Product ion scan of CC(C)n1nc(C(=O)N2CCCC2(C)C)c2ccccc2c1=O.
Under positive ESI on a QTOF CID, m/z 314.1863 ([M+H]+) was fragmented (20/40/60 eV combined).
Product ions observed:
# >30%
215.082 314.187 145.040 130.030 173.036 90.035
# 5-30%
117.045 102.035 232.109 244.109 272.141 83.087
Collision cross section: 176.1
